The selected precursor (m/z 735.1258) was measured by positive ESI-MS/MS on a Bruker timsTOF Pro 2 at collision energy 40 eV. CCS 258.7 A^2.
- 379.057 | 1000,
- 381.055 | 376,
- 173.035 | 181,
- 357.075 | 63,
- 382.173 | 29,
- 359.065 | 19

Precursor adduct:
[2M+Na]+
Formula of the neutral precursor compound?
C17H13ClN4O3
